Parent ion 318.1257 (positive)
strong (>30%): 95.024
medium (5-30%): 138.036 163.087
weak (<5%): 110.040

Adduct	[M+H]+
Formula	C16H16FN3O3
Fragments	163.087 C9H11N2O+; 138.036 C7H5FNO+; 95.024 C4H3N2O+
Groups	carboxylic acid; amide; benzene ring; pyrazole; aryl fluoride
Smiles	O=C(O)c1ccc(F)c(NC(=O)c2ccn(C3CCCC3)n2)c1
Instrument	Bruker timsTOF Pro 2
Collision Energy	40 eV
Ccs	178.0
